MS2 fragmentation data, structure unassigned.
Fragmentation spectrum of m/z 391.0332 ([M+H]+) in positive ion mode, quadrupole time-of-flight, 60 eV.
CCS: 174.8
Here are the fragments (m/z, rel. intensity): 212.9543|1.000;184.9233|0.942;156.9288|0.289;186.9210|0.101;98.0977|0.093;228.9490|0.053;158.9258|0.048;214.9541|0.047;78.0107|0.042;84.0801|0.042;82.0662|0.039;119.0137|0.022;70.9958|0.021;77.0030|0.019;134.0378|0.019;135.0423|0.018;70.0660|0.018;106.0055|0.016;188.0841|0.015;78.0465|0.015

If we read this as [M+H]+, the neutral should be 391.0332 - 1.0073 = 390.0259 Da.
Elemental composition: C14H19BrN2O4S, +2.6 ppm, RDBE 6.
Annotated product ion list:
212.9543 C8H6BrO2+, loss of C6H14N2O2S
184.9233 C6H2BrO2+, loss of C8H18N2O2S
156.9288 C5H2BrO+, loss of C9H18N2O3S
98.0977 C6H12N+, loss of C8H8BrNO4S
84.0801 C5H10N+, loss of C9H10BrNO4S
82.0662 C5H8N+, loss of C9H12BrNO4S
Give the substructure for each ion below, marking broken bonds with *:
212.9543 *c1cc2c(cc1Br)OCCO2
98.0977 *CCCC(*)CNC
82.0662 *CC1CCCN1*
Record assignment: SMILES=S(=O)(=O)(c1cc2c(cc1Br)OCCO2)N1CCCC1CNC; formula=C14H19BrN2O4S
